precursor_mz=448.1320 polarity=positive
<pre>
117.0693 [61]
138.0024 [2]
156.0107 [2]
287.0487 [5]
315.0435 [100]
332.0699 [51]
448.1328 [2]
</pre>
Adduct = [M]+
Formula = C24H22N3O4S+
Fragments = 332.0699 C15H14N3O4S+, 315.0435 C15H11N2O4S+, 287.0487 C14H11N2O3S+, 117.0693 C9H9+
Groups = amide, imide, methoxy, urea, thioether, benzene ring
Smiles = COc1ccccc1N1C(=O)C2SC=CC2=[N+](CC(=O)NC2CCc3ccccc32)C1=O
Instrument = Orbitrap ID-X
Collision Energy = NCE 15%
